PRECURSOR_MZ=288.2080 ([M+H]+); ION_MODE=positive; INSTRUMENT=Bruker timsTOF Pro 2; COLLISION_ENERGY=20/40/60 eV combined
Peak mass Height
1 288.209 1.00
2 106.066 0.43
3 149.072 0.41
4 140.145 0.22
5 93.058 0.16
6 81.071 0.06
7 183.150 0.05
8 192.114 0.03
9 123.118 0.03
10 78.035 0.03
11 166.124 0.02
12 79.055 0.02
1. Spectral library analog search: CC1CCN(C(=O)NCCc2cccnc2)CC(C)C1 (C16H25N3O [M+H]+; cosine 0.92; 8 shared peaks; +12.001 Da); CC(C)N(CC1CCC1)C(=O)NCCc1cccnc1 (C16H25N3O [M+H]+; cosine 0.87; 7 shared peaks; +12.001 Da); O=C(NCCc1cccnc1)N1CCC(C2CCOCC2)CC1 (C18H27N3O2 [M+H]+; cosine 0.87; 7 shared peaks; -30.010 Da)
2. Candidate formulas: C16H30ClNO (-3.0 ppm), C17H25N3O (+3.3 ppm), C7H23F2N9O (+4.7 ppm); 8 CHNOPSFCl formulas within 10 ppm
3. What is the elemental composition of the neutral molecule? C17H25N3O
4. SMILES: CC1CC2CCCCC2N1C(=O)NCCc1cccnc1
